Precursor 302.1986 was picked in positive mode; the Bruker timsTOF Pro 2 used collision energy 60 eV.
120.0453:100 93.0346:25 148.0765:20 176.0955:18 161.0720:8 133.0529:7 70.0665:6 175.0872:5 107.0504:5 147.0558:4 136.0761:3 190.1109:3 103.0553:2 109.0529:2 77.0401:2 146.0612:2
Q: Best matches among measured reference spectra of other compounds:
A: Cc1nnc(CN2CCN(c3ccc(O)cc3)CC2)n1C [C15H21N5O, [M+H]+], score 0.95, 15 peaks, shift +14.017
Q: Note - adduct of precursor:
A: [M+H]+
Q: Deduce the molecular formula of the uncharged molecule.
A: C16H23N5O
Q: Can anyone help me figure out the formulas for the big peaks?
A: 175.0872 C10H11N2O+; 161.0720 C9H9N2O+; 148.0765 C9H10NO+; 147.0558 C8H7N2O+; 120.0453 C7H6NO+; 107.0504 C7H7O+; 93.0346 C6H5O+; 70.0665 C4H8N+
Q: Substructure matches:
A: phenol, tertiary amine, aniline nitrogen, benzene ring, piperazine
Q: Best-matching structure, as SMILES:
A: n1(C)c(CC)nnc1CN1CCN(c2ccc(O)cc2)CC1
